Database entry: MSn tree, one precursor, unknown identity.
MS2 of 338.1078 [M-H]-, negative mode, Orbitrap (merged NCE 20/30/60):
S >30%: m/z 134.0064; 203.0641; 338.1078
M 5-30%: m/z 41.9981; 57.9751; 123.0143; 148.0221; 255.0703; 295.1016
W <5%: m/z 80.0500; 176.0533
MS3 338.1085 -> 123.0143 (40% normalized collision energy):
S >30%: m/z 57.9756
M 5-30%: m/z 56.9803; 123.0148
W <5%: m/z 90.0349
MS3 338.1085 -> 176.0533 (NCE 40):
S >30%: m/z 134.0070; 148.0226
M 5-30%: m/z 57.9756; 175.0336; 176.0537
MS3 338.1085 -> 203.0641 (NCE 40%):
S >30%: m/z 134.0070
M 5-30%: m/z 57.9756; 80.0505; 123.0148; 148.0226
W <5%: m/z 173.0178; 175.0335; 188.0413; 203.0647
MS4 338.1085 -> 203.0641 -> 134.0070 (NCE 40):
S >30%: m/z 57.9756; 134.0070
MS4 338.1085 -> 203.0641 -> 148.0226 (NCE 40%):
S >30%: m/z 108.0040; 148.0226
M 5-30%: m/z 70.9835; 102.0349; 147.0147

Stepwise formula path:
C17H16N5OS- -(C6H5N3O)-> C11H11N2S- -(C4H7N)-> C7H4NS-
C17H16N5OS- -(C6H5N3O)-> C11H11N2S- -(C3H5N)-> C8H6NS-
Formula	C17H17N5OS
Smiles	n1c(CN(C(=O)Nc2cnc(C)nc2)C2CC2)sc2ccccc12
